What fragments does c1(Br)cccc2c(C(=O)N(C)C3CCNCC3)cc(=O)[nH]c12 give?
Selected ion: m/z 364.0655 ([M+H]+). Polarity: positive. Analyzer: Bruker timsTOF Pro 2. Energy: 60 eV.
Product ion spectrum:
mass/charge;int;assignment
67.0517;6;
82.0657;8;C5H8N+
84.0807;100;C5H10N+
115.0419;16;C8H5N+
117.0565;5;C8H7N+
174.0776;4;C10H10N2O+
193.9599;91;C8H5BrN+
201.0642;12;C11H9N2O2+
202.0744;4;C11H10N2O2+
205.9636;9;
207.9598;15;
221.9561;7;C9H5BrNO+
223.9703;7;C9H7BrNO+
CCS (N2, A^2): 182.6
